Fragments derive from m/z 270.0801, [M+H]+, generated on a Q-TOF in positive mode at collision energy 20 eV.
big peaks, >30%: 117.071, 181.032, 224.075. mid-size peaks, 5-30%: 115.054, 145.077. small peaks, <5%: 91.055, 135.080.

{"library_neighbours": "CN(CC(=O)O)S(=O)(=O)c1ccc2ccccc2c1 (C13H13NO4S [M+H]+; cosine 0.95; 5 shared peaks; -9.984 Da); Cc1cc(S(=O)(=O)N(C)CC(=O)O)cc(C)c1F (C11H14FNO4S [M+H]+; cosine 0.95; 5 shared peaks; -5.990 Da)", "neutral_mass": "269.0722", "formula": "C12H15NO4S", "neutral_losses": "CH2O2 (formic acid (or H2O + CO)) to 224.075", "groups": "carboxylic acid, sulfonamide, benzene ring", "smiles": "c12ccc(S(=O)(=O)N(C)CC(=O)O)cc1CCC2"}
